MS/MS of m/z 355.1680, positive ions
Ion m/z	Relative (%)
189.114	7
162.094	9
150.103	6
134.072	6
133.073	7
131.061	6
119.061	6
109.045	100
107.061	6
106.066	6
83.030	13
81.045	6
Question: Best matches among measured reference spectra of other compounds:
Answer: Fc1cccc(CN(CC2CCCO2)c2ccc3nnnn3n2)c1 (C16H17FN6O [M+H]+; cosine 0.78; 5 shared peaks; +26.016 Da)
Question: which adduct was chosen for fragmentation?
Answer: [M+H]+
Question: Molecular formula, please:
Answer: C18H19FN6O
Question: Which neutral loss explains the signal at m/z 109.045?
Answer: C11H14N6O
Question: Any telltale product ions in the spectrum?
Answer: 109.045 = fluorobenzyl
Question: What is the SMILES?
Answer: O=C(c1cn(Cc2cccc(F)c2)nn1)N1CCCC(c2ccn[nH]2)C1
Question: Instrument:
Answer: Bruker timsTOF Pro 2
Question: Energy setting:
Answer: 60 eV
Question: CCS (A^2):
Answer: 187.6
